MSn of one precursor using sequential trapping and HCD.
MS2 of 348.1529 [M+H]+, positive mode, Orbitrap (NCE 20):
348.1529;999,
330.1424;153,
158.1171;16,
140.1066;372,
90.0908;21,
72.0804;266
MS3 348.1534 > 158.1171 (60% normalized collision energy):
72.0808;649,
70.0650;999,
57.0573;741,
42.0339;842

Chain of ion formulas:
C15H21F3N3O3+ -(C7H5F3N2O)-> C8H16NO2+
Question: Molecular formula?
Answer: C15H20F3N3O3
Question: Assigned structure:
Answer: CC1COCC(CO)(CNC(=O)c2ccnc(C(F)(F)F)c2)N1C
